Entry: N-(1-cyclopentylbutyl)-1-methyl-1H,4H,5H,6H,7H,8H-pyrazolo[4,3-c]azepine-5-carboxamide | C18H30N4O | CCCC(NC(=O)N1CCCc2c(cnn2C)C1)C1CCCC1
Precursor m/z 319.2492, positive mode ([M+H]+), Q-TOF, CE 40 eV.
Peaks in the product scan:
> 30 %: [109.0771 [C6H9N2+] / 152.1189 [C8H14N3+]]
5–30 %: [95.0615 [C5H7N2+] / 123.0926 [C7H11N2+] / 135.0932 [C8H11N2+] / 319.2502 [C18H31N4O+]]
≤ 5 %: [178.0987 [C9H12N3O+]]
Collision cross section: 177.2
